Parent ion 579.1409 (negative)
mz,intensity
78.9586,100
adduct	[M-H]-
neutral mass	580.1483
candidate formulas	C23H26FN6O9P (-0.2 ppm), C14H33Cl2F2N8O8P (-3.8 ppm), C28H25F5N2O4S (+4.6 ppm); 421 CHNOPSFCl formulas within 5 ppm
formula	C23H26FN6O9P
precursor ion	C23H25FN6O9P-
fragments	78.9586 O3P-
diagnostic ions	78.9586 = metaphosphate
name	Fostamatinib
smiles	COc1cc(Nc2ncc(F)c(Nc3ccc4c(n3)N(COP(=O)(O)O)C(=O)C(C)(C)O4)n2)cc(OC)c1OC
instrument	Orbitrap ID-X
collision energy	NCE 30%
